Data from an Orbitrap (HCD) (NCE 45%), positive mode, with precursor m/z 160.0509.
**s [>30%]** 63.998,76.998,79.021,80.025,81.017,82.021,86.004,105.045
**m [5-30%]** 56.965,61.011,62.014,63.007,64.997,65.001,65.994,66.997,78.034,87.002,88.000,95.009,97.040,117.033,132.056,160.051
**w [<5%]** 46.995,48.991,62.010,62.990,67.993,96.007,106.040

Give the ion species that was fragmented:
[M+H-H2O]+
Which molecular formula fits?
C8H7N3O2
SMILES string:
Cc1nn2cccnc2c1C(=O)O
